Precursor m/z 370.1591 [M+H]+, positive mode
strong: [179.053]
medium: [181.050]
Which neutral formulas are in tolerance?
C20H23N3O2S (+2.0 ppm), C21H24NO3P (+6.6 ppm), C17H25Cl2N5 (+8.5 ppm); 77 CHNOPSFCl formulas within 10 ppm
Provide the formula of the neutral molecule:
C20H23N3O2S
For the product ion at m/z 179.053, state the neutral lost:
C10H13N3O
Which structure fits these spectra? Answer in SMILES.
CC1CCc2sc(C(=O)N3CCN(C(=O)c4ccccn4)CC3)cc2C1
Instrument:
Bruker timsTOF Pro 2
CE:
40 eV
Collision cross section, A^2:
190.3
